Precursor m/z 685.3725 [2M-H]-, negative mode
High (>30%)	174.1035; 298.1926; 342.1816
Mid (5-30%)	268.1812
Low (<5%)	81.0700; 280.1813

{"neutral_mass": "343.1896", "formula": "C19H25N3O3", "rdbe": "9", "groups": "carboxylic acid, pyrrolidine, pyrimidine", "smiles": "O=C(O)C1CN(c2cc(C3CC3)nc(C3CC3)n2)CC1C1CCOC1", "name": "rac-(3R,4R)-1-(2,6-dicyclopropylpyrimidin-4-yl)-4-(oxolan-3-yl)pyrrolidine-3-carboxylic acid", "instrument": "Bruker timsTOF Pro 2", "collision_energy": "60 eV", "ccs": "276.4"}
